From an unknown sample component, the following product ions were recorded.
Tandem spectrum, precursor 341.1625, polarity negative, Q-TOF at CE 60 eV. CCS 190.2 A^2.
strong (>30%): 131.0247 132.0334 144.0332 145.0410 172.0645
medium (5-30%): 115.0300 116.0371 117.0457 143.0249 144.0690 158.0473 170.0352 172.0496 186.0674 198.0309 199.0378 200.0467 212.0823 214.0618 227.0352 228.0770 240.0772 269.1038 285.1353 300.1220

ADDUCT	[M-H]-
FRAGMENTS	172.0645 C10H8N2O-, 144.0332 C8H4N2O-, 132.0334 C7H4N2O-
FORMULA	C18H22N4O3
RDBE	10
SMILES	CCN1CCCN(C(=O)c2ccc3c(c2)[nH]c(=O)n3C2CC2)CC1=O
